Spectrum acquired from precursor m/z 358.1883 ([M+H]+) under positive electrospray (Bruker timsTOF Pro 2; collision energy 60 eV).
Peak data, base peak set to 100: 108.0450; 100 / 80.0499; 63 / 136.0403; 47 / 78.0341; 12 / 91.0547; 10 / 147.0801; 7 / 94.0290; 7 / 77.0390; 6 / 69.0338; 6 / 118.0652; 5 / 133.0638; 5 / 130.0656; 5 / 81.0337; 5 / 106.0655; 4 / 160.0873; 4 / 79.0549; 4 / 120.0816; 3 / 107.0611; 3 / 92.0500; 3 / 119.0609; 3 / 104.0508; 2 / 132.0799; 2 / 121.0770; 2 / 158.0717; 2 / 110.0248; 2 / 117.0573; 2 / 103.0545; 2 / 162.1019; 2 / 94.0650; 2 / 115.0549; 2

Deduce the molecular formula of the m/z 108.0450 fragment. C6H6NO+
The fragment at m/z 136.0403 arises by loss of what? C11H18N4O
Deduce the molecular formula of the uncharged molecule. C18H23N5O3
What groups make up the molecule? amide, methoxy, pyrrolidine
SMILES: COCc1n[nH]c(C2CN(C(=O)c3ncoc3C3CC3)CC2C2CC2)n1
